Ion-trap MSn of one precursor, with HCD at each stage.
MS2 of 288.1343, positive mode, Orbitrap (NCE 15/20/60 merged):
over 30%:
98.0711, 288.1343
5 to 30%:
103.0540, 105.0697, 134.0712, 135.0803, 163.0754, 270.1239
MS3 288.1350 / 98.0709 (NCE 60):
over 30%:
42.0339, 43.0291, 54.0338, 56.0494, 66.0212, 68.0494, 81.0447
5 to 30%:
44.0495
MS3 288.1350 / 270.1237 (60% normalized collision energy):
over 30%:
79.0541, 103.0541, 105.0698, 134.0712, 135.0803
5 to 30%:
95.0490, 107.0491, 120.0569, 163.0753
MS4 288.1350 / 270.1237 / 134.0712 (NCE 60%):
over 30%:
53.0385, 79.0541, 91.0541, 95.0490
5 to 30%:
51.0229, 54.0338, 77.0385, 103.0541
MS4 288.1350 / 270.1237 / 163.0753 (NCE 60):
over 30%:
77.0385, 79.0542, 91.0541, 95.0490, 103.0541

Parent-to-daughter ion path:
C15H18N3O3+, minus C11H10O3 gives C4H8N3+
C15H18N3O3+, minus H2O gives C15H16N3O2+, minus C8H8O2 gives C7H8N3+
C15H18N3O3+, minus H2O gives C15H16N3O2+, minus C5H5N3 gives C10H11O2+
Q: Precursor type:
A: [M+H]+
Q: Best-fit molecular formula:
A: C15H17N3O3
Q: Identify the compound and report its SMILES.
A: COc1ccc2c(c1)CC(C(=O)Nc1cc(C)[nH]n1)CO2
